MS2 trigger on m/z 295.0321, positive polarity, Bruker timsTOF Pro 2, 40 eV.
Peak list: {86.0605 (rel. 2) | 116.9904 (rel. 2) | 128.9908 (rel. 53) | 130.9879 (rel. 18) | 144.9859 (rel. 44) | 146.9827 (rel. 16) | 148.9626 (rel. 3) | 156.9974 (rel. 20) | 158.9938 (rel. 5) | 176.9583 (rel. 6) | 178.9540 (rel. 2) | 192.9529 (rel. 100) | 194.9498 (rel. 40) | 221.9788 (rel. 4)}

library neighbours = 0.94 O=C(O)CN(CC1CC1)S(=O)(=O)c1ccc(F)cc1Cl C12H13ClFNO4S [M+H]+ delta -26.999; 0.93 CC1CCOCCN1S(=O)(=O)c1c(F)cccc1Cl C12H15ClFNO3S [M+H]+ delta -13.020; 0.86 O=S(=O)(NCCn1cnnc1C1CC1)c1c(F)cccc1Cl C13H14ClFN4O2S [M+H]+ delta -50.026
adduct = [M+H]+
neutral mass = 294.0241
candidate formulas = C11H7F5N2S (-0.6 ppm), C10H12ClFN2O3S (+2.4 ppm), C10H6F4N2O4 (-5.3 ppm), C11H2F4N6 (-9.8 ppm); 76 CHNOPSFCl formulas within 10 ppm
formula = C10H12ClFN2O3S
precursor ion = C10H13ClFN2O3S+
smiles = CNC(=O)CCNS(=O)(=O)c1ccc(F)cc1Cl
